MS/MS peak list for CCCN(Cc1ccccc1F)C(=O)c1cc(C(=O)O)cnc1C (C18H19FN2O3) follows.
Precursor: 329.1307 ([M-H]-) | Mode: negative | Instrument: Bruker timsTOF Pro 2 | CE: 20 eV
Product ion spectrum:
Peak: 92.0507 / 5; Peak: 180.0820 / 2; Peak: 192.0831 / 22; Peak: 200.0883 / 40; Peak: 265.1341 / 5; Peak: 285.1410 / 100; Peak: 329.1307 / 30
Ion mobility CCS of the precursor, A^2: 182.5
